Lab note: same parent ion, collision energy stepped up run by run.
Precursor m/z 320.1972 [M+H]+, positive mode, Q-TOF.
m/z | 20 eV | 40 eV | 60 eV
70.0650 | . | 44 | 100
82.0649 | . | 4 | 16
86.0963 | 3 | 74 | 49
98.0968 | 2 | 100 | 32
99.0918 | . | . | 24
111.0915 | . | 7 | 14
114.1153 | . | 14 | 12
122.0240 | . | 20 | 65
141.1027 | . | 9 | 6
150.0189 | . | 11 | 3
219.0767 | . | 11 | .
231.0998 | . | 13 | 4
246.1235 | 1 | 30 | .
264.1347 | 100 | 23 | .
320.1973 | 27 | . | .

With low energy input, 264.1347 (C13H18N3O3+) is the prominent product ion; with high energy input, 70.0650 (C4H8N+) is.
Which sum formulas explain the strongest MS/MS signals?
264.1347 C13H18N3O3+; 246.1235 C13H16N3O2+; 219.0767 C11H11N2O3+; 150.0189 C7H4NO3+; 122.0240 C6H4NO2+; 114.1153 C6H14N2+; 111.0915 C6H11N2+; 99.0918 C5H11N2+
Neutral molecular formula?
C17H25N3O3
Which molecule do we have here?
tert-butyl 6-({[1-(dimethylamino)cyclopropyl]methyl}carbamoyl)pyridine-3-carboxylate
Enter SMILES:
CN(C)C1(CNC(=O)c2ccc(C(=O)OC(C)(C)C)cn2)CC1
